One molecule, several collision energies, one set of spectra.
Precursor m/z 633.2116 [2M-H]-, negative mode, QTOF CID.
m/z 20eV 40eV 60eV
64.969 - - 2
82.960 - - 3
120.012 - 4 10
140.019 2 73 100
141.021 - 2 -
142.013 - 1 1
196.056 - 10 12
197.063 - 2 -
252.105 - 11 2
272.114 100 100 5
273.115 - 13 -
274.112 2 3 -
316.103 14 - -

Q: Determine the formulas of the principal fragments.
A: 316.103 C14H19FNO4S-, 140.019 C3H7FNO2S-, 120.012 C3H6NO2S-
Q: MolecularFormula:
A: C14H20FNO4S
Q: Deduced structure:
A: Cc1cc(C)c(S(=O)(=O)N(C)CCF)c(C)c1CC(=O)O
Q: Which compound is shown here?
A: 2-{3-[(2-fluoroethyl)(methyl)sulfamoyl]-2,4,6-trimethylphenyl}acetic acid
